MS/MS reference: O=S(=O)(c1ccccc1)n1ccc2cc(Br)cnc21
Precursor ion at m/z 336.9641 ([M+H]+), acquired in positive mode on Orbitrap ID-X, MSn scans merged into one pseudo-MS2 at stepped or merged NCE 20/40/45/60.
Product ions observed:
ions = [
    (63.0228, 0.17),
    (64.0181, 0.02),
    (90.0337, 0.31),
    (95.0489, 0.06),
    (105.0444, 0.03),
    (117.0445, 0.32),
    (135.0551, 0.14),
    (155.9440, 0.02),
    (195.9628, 1.00),
    (210.9501, 0.14),
    (336.9643, 0.46)
]
